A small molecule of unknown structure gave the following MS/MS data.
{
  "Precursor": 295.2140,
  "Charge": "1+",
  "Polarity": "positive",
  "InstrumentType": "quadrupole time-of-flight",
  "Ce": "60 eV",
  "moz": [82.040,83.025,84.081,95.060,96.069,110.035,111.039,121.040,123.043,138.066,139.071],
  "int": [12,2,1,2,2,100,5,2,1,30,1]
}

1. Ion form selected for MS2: [M+H]+
2. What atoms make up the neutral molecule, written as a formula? C15H26N4O2
3. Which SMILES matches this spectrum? CCn1cc(NC(=O)N2CCC(OCC(C)C)CC2)cn1
